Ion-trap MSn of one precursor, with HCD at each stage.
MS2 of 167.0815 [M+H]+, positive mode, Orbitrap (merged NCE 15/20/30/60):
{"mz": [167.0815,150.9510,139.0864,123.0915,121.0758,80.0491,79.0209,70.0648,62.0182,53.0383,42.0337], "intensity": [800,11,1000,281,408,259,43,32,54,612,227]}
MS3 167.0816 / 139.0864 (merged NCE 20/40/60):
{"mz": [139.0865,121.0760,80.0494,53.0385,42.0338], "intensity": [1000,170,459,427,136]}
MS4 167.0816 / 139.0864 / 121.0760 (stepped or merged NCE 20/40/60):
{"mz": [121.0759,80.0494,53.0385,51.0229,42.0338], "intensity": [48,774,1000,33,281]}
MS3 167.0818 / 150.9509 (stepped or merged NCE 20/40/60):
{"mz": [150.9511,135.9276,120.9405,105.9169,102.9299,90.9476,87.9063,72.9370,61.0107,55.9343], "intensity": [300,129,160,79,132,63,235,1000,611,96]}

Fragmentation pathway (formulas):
C8H11N2O2+, minus CO gives C7H11N2O+, minus H2O gives C7H9N2+
Q: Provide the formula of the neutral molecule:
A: C8H10N2O2
Q: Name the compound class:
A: Diazines
Q: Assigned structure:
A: Cc1nc(C)c(C(=O)O)nc1C
